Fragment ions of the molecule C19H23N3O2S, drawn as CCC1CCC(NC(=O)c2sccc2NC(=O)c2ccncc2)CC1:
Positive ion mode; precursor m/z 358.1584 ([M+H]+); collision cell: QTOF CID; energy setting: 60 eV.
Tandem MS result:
Big peaks (over 30%) | 151.981 / 203.028 / 231.023
Mid-size peaks (5 to 30%) | 79.042 / 106.029 / 175.033 / 177.049 / 185.017 / 187.034
Small peaks (up to 5%) | 78.034 / 80.050 / 93.058 / 131.061 / 135.015 / 148.023 / 155.061
CCS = 200.6
